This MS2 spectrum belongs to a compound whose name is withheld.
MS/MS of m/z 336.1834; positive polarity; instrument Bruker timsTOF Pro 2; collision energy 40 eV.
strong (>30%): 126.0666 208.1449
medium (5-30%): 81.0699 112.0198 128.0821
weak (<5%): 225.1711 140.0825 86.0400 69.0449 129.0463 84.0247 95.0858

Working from [M+H]+: M = 336.1834 - 1.0073 = 335.1761 Da.
Mass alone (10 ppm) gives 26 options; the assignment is C16H22FN5O2, error +1.1 ppm, RDBE 8.
Given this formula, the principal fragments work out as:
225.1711 C11H21N4O+, loss of C5H2FNO
208.1449 C11H18N3O+, loss of C5H5FN2O
128.0821 C5H10N3O+, loss of C11H13FN2O
126.0666 C5H8N3O+, loss of C11H15FN2O
112.0198 C5H3FNO+, loss of C11H20N4O
81.0699 C6H9+, loss of C10H14FN5O2
Fragment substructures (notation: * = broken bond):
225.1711 *NC1CCCCC1Cc1nn(C)c(=O)n1C
208.1449 *C1CCCCC1Cc1nn(C)c(=O)n1C
128.0821 *Cc1nn(C)c(=O)n1C
126.0666 *Cc1nn(C)c(=O)n1C
Verdict: Cn1nc(CC2CCCCC2NC(=O)c2cc(F)c[nH]2)n(C)c1=O (formula C16H22FN5O2).
